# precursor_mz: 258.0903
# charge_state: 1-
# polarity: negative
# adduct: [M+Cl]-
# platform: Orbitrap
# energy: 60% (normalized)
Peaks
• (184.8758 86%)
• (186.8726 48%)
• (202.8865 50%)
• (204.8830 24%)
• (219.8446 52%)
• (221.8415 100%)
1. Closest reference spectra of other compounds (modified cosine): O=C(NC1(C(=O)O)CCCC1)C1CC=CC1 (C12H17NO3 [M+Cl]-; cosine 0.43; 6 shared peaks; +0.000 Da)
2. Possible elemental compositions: C12H17NO3 (+0.2 ppm), C10H19F2NS (+1.2 ppm), C7H18ClN5O (+4.1 ppm), C6H18N5O2P (+4.9 ppm), C9H18FNO4 (-4.9 ppm)
3. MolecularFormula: C12H17NO3
